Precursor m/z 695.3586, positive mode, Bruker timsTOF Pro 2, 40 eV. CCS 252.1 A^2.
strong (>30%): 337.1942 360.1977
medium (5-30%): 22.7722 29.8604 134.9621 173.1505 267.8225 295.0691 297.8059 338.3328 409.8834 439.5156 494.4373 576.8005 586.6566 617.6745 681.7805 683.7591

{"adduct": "[2M+Na]+", "neutral_mass": "336.1849", "formula": "C18H25FN2O3", "groups": "alcohol, urea, benzene ring, pyrrolidine, aryl fluoride", "smiles": "O=C(NC1CCC(O)CC1)N1CCCC1COc1ccc(F)cc1", "name": "(2S)-2-[(4-fluorophenoxy)methyl]-N-[(1r,4r)-4-hydroxycyclohexyl]pyrrolidine-1-carboxamide"}
